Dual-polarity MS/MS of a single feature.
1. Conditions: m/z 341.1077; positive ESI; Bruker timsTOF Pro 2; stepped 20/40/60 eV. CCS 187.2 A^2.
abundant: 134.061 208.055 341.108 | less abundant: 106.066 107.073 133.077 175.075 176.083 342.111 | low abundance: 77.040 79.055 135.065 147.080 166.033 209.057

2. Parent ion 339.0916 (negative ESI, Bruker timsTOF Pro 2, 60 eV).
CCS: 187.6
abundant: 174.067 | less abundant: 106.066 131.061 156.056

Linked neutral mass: 340.1004 from 341.1077 as [M+H]+; 340.0989 from 339.0916 as [M-H]-
formula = C17H16N4O2S
fragments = from the [M-H]- precursor, 131.061 C8H7N2-; 106.066 C7H8N-
name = N-[3-(3-methoxyphenyl)-1,2,4-thiadiazol-5-yl]-2,6-dimethylpyridine-3-carboxamide
smiles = COc1cccc(-c2nsc(NC(=O)c3ccc(C)nc3C)n2)c1
